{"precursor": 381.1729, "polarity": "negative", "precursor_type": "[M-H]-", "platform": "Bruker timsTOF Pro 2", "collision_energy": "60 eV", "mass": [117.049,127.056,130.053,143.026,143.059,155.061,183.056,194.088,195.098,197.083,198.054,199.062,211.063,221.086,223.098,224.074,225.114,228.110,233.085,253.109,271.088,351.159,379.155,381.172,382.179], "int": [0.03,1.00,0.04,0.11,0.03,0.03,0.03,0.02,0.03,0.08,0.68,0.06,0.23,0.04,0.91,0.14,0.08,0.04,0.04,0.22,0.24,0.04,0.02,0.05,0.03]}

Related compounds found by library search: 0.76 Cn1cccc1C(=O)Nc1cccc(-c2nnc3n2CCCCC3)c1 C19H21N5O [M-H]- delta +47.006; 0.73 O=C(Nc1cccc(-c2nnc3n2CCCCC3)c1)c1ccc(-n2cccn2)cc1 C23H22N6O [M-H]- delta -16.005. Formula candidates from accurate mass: C12H25F2N8O2P (-1.1 ppm), C24H22N4O (+2.1 ppm), C14H20F2N10O (+3.2 ppm), C17H35O3PS2 (+9.6 ppm); 76 CHNOPSFCl formulas within 10 ppm. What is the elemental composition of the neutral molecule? C24H22N4O. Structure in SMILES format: O=C(Nc1cccc(-c2nnc3n2CCCCC3)c1)c1ccc2ccccc2c1. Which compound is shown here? N-(3-{5H,6H,7H,8H,9H-[1,2,4]triazolo[4,3-a]azepin-3-yl}phenyl)naphthalene-2-carboxamide.
